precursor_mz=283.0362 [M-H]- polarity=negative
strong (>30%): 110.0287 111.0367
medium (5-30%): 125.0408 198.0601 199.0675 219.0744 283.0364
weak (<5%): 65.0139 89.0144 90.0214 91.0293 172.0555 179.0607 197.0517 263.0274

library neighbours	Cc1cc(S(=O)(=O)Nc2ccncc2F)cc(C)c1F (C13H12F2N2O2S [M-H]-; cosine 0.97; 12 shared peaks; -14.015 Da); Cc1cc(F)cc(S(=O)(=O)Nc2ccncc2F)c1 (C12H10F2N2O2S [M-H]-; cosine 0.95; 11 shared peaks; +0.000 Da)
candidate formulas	C12H10F2N2O2S (+1.3 ppm), C9H14ClF5S (+3.5 ppm), C18H8N2S (+9.4 ppm); 52 CHNOPSFCl formulas within 10 ppm
formula	C12H10F2N2O2S
smiles	Cc1cc(S(=O)(=O)Nc2ccncc2F)ccc1F
instrument	Bruker timsTOF Pro 2
collision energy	40 eV
ccs	157.9
